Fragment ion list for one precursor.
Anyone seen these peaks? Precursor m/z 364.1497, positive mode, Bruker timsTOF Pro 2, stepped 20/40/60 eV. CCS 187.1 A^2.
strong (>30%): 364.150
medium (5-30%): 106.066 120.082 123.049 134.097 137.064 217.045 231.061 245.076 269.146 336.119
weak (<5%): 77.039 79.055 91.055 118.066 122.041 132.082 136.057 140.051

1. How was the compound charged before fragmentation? [M+H]+
2. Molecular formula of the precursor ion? C18H23FN3O2S+
3. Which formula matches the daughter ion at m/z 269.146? C17H18FN2+
4. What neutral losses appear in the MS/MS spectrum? C2H4 (ethylene) to 336.119
5. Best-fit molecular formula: C18H22FN3O2S
6. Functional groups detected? aniline nitrogen; sulfonamide; benzene ring; aryl fluoride
7. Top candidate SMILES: CNS(=O)(=O)c1ccc(N2CCCN(c3ccccc3)CC2)c(F)c1
